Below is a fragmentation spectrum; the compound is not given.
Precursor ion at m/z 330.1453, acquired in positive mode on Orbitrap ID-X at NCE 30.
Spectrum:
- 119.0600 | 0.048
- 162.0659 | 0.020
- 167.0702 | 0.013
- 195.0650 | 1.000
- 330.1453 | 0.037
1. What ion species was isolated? [M+H]+
2. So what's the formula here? C17H19N3O4
3. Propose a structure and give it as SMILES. COc1cc(C(=O)NN=C(C)c2cccnc2)cc(OC)c1OC
